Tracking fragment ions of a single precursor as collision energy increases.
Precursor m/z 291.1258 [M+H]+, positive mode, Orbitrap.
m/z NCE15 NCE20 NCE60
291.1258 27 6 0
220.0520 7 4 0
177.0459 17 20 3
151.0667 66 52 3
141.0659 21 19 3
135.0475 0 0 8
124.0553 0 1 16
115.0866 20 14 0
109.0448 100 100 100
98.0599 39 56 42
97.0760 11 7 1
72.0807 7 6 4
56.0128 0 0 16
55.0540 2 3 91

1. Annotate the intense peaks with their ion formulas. 177.0459 C9H6FN2O+; 151.0667 C8H8FN2+; 115.0866 C5H11N2O+; 109.0448 C7H6F+; 98.0599 C5H8NO+; 97.0760 C5H9N2+; 56.0128 C2H2NO+; 55.0540 C4H7+
2. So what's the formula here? C14H15FN4O2
3. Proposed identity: N-{3-[(4-fluorophenyl)methyl]-1,2,4-oxadiazol-5-yl}pyrrolidine-1-carboxamide
4. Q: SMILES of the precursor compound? O=C(Nc1nc(Cc2ccc(F)cc2)no1)N1CCCC1
